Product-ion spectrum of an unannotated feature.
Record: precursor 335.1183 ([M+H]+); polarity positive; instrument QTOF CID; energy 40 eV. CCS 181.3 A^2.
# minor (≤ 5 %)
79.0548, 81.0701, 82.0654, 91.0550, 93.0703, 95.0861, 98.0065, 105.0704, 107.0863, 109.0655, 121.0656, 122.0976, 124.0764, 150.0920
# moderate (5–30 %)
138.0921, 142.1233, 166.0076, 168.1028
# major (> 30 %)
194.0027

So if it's [M+H]+, the molecule itself is 335.1183 - 1.0073 = 334.1110 Da.
Note: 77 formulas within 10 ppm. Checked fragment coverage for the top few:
C12H19FN4O4S -0.2 ppm, 100%
C15H18N4O3S +3.2 ppm, 100%
C11H18N4O8 -4.3 ppm, 100%
The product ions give C15H18N4O3S and C11H18N4O8 the same support; formula: C15H18N4O3S (+3.2 ppm, RDBE 9).
Key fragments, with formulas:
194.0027 C7H4N3O2S+, loss of C8H15NO
168.1028 C9H14NO2+, loss of C6H5N3OS
166.0076 C6H4N3OS+, loss of C9H15NO2
142.1233 C8H16NO+, loss of C7H3N3O2S
138.0921 C8H12NO+, loss of C7H7N3O2S
For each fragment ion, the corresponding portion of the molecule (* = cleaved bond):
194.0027 *C(=O)Nc1nnc(-c2ccco2)s1
168.1028 *C(=O)N1CCC2(CCOCC2)C1
166.0076 *Nc1nnc(-c2ccco2)s1
142.1233 *N1CCC2(CCOCC2)C1
Final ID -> O=C(Nc1nnc(-c2ccco2)s1)N1CCC2(CCOCC2)C1 | C15H18N4O3S
